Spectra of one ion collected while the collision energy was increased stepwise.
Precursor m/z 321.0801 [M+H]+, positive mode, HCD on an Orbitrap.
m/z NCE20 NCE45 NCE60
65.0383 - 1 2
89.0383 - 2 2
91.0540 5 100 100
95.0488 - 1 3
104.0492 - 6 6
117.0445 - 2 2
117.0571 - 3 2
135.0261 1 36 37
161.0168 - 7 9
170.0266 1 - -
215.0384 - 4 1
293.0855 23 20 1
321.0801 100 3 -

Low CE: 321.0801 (C17H13N4OS+) most intense. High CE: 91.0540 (C7H7+) most intense.
{"formula": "C17H12N4OS", "smiles": "O=c1c(-c2ccccc2)nnc2sc(Cc3ccccc3)nn12"}
